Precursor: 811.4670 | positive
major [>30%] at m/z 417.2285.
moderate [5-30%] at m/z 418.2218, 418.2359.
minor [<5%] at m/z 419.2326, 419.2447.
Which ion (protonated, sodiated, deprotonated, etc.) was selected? [2M+Na]+
What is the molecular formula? C23H30N4O2
MS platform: Bruker timsTOF Pro 2
CE: 60 eV
